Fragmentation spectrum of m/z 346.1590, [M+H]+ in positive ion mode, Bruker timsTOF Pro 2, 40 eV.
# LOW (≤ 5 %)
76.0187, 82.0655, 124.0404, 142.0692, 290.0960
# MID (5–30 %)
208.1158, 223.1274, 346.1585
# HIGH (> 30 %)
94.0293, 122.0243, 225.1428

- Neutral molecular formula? C18H23N3O2S
- Proposed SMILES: CC(C)(C)c1csc(C2CCN(C(=O)c3cncc(O)c3)CC2)n1
- What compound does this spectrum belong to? 5-[4-(4-tert-butyl-1,3-thiazol-2-yl)piperidine-1-carbonyl]pyridin-3-ol
